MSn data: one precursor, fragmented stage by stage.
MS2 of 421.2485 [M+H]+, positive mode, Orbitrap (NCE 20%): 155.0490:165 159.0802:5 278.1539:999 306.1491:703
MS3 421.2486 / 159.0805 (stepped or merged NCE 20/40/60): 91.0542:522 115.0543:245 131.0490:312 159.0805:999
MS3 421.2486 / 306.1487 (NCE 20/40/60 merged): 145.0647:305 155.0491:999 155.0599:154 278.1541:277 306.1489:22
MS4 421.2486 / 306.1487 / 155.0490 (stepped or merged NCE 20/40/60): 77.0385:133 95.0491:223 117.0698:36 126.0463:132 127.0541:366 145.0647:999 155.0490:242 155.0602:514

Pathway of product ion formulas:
C26H33N2O3+, minus C15H22N2O2 gives C11H11O+
C26H33N2O3+, minus C6H13NO gives C20H20NO2+, minus C9H13NO gives C11H7O+
1. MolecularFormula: C26H32N2O3
2. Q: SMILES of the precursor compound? O=C(C1CC2CCCCC2N1C(=O)c1ccc2ccccc2c1)N1CCCC(O)CC1
